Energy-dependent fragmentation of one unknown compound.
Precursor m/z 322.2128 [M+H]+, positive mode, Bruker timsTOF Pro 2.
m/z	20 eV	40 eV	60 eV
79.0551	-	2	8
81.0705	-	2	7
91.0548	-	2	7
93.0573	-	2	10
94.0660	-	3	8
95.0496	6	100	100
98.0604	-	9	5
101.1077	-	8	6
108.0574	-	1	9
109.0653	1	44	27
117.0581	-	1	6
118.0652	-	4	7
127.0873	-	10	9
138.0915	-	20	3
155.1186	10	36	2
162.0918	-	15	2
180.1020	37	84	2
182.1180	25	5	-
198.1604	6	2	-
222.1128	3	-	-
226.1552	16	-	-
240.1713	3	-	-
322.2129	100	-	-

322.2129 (C17H28N3O3+) dominates at low energy and 95.0496 (C6H7O+) at high energy.
- What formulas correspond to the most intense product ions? 226.1552 C11H20N3O2+; 182.1180 C10H16NO2+; 180.1020 C10H14NO2+; 162.0918 C10H12NO+; 155.1186 C8H15N2O+; 138.0915 C8H12NO+; 109.0653 C7H9O+; 95.0496 C6H7O+
- Anyone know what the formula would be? C17H27N3O3
- Name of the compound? 3-[2-(5-methylfuran-2-yl)morpholin-4-yl]-1-(4-methylpiperazin-1-yl)propan-1-one
- Compound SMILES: Cc1ccc(C2CN(CCC(=O)N3CCN(C)CC3)CCO2)o1
